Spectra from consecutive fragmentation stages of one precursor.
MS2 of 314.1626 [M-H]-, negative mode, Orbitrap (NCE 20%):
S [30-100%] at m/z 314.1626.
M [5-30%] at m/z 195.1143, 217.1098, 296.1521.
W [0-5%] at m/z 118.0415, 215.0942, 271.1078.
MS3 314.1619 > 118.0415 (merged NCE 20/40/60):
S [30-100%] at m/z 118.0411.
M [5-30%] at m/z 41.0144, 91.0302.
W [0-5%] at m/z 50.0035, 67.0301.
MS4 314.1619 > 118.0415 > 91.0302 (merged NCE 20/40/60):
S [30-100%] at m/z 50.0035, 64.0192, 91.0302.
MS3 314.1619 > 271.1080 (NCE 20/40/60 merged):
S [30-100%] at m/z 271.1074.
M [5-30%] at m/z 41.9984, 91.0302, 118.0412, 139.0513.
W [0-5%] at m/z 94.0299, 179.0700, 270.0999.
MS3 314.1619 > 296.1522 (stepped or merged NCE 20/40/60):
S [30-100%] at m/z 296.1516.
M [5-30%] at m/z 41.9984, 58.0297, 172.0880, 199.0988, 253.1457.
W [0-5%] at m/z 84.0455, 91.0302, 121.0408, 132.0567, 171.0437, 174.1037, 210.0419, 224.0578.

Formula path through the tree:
C16H20N5O2- -(C10H16N2O2)-> C6H4N3- -(CHN)-> C5H3N2-
C16H20N5O2- -(C3H7)-> C13H13N5O2-
C16H20N5O2- -(H2O)-> C16H18N5O-
Empirical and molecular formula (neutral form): C16H21N5O2. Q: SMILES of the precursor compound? CC(C)C(NC(=O)C1CCCC(=O)N1)c1nnc2ccccn12.
